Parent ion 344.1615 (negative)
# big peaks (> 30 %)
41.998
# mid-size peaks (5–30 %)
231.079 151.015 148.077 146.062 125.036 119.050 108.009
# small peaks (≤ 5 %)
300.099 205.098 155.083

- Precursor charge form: [M-H]-
- Monoisotopic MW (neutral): 345.1689
- Top-ranked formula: C18H23N3O4
- SMILES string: O=C(CN1C(=O)NC(CC)(CC)C1=O)N1CCc2ccc(O)cc2C1
- MS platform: Orbitrap ID-X
- CE: NCE 60
